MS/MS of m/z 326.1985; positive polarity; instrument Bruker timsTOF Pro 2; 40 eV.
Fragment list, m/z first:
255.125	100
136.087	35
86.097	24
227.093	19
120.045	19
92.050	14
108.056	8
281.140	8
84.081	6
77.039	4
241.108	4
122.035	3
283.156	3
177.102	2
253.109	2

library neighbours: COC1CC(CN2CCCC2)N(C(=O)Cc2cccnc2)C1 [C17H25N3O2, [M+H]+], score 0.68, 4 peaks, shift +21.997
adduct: [M+H]+
candidate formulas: C10H25ClFN9 (+2.1 ppm), C16H28N3O2P (-2.1 ppm), C18H23N5O (+3.0 ppm), C14H28FNO6 (+3.6 ppm), C10H27N7O3S (+5.0 ppm); 20 CHNOPSFCl formulas within 10 ppm
formula: C18H23N5O
diagnostic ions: 77.039 = phenyl
smiles: CCN1CCCN(c2ccc(C(=O)Nc3ccccc3)nn2)CC1
